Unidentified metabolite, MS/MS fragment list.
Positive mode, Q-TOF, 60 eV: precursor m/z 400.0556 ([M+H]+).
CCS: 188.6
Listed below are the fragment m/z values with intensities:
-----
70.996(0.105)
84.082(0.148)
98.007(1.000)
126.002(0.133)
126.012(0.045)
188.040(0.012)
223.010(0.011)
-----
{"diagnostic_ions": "84.082 = tetrahydropyridinium (piperidine type)", "formula": "C16H18ClN3O3S2", "groups": "amide, sulfonamide, benzene ring, piperidine, thiazole, aryl chloride", "smiles": "O=C(Cc1cscn1)Nc1ccc(Cl)c(S(=O)(=O)N2CCCCC2)c1", "name": "N-[4-chloro-3-(piperidine-1-sulfonyl)phenyl]-2-(1,3-thiazol-4-yl)acetamide"}
